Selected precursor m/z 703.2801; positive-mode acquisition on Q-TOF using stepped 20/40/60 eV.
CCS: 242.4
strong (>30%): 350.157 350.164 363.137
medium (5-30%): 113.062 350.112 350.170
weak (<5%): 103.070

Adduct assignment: [2M+Na]+
Which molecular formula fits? C16H24N2O4S
Annotated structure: N(C(=O)NC(C)(C)c1ccccc1OC)C1CCCS(=O)(=O)C1
